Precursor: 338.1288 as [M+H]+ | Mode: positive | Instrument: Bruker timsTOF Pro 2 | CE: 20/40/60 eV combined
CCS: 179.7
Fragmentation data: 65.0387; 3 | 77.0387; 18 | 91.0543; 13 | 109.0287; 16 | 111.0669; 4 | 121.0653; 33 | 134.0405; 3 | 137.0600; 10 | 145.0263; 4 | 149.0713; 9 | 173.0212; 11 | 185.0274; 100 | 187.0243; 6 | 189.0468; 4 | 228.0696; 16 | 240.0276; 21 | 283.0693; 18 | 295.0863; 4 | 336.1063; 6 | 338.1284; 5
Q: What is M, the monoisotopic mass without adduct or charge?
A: 337.1209
Q: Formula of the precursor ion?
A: C14H20N5O3S+
Q: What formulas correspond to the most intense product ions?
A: 185.0274 C8H9O3S+; 121.0653 C8H9O+; 77.0387 C6H5+
Q: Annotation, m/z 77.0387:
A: C6H5+
Q: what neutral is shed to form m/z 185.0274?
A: C6H11N5
Q: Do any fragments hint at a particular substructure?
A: 77.0387 = phenyl
Q: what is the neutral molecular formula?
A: C14H19N5O3S
Q: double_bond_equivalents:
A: 8
Q: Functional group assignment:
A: sulfonamide, benzene ring
Q: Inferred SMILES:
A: CCOc1ccc(S(=O)(=O)NC(C)c2nnnn2C2CC2)cc1
Q: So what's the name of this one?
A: N-[1-(1-cyclopropyl-1H-1,2,3,4-tetrazol-5-yl)ethyl]-4-ethoxybenzene-1-sulfonamide
